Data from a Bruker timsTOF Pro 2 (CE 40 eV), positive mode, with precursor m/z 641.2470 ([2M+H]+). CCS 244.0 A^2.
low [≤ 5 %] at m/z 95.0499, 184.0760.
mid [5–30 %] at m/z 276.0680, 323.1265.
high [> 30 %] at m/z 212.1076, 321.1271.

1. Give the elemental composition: C16H20N2O3S
2. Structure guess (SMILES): CCNS(=O)(=O)c1ccc2c(c1)N(C(=O)C1=CCCC1)CC2
